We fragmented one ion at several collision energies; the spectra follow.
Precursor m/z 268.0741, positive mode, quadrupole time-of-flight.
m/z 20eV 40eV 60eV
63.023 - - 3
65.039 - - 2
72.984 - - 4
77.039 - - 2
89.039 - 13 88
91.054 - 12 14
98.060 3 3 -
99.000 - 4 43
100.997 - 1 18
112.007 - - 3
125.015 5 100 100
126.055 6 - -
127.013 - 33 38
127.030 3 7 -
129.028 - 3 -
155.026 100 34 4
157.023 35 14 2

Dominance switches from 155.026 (C8H8ClO+) to 125.015 (C7H6Cl+) across the collision energy range.
adduct	[M+H]+
formula	C13H14ClNO3
smiles	COc1cccc(Cl)c1CN1C(=O)CC(C)C1=O
